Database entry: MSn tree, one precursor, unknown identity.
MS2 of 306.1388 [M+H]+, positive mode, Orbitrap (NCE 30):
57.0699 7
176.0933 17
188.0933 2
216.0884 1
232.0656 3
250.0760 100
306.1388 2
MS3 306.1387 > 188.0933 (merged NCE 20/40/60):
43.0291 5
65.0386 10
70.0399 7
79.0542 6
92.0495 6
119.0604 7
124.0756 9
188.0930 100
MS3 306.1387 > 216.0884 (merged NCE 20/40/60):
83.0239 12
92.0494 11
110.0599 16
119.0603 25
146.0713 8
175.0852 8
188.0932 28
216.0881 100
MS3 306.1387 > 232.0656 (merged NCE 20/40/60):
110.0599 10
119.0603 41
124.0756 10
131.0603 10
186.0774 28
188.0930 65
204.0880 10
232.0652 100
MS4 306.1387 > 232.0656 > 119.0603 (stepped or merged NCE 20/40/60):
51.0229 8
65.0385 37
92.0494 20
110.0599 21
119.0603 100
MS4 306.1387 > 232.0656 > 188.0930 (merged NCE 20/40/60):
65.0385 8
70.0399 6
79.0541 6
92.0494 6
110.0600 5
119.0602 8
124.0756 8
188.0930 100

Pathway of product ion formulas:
C14H20N5OS+ -(C5H10OS)-> C9H10N5+
C14H20N5OS+ -(C4H10S)-> C10H10N5O+
C14H20N5OS+ -(C4H10O)-> C10H10N5S+ -(CS)-> C9H10N5+
1. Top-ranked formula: C14H19N5OS
2. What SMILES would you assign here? N(C(=O)CSC(C)(C)C)c1n[nH]c(-c2cccc(C)n2)n1
